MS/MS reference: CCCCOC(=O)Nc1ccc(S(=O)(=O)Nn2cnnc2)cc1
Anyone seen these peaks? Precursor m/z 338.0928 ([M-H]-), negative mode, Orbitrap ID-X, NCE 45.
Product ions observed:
mz,intensity,formula
63.962,2,O2S-
68.025,9,C2H2N3-
92.050,7,C6H6N-
125.072,5,
156.012,12,C6H6NO2S-
181.991,27,C7H4NO3S-
192.102,11,C11H14NO2-
200.057,3,
238.040,29,C8H8N5O2S-
256.064,8,C11H14NO4S-
264.019,100,C9H6N5O3S-
338.092,9,C13H16N5O4S-
